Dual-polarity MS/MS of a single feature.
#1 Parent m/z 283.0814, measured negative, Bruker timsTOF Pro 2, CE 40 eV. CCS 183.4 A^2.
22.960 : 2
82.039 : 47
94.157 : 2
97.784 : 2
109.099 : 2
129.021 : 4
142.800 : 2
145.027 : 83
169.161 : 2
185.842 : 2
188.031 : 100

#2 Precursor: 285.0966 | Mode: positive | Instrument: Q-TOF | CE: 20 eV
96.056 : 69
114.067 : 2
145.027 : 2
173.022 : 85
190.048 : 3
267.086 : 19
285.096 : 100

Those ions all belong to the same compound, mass 284.0887 from 283.0814 as [M-H]-, 284.0893 from 285.0966 as [M+H]+.
Write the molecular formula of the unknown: C12H11F3N4O. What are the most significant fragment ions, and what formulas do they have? from the [M-H]- precursor, 145.027 C7H4F3-. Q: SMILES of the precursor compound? Cc1nc(CNC(=O)c2ccc(C(F)(F)F)cc2)n[nH]1.
